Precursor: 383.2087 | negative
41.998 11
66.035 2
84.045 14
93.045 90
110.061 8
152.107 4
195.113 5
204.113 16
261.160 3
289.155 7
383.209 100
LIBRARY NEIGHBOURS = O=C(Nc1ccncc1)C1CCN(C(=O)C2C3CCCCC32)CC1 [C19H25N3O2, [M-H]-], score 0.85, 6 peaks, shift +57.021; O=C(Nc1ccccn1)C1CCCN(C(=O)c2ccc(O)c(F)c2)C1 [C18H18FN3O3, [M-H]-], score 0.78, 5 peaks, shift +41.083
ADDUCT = [M-H]-
NEUTRAL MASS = 384.2161
FORMULA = C21H28N4O3
SMILES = O=C(Nc1ccccn1)C1CCN(C(=O)C2CCN(C(=O)C3CC3)CC2)CC1
INSTRUMENT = Orbitrap ID-X
COLLISION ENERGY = stepped or merged NCE 20/45/60
